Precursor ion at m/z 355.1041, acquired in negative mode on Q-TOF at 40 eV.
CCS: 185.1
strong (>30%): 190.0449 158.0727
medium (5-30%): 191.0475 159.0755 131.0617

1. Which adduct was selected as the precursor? [M-H]-
2. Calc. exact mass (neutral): 356.1107
3. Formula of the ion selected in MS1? C18H16FN4OS-
4. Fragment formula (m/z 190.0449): C9H8N3S-
5. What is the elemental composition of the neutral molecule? C18H17FN4OS
6. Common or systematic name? N-(2-fluorophenyl)-3-{[4-(2-methylphenyl)-4H-1,2,4-triazol-3-yl]sulfanyl}propanamide
7. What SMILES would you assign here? Cc1ccccc1-n1cnnc1SCCC(=O)Nc1ccccc1F
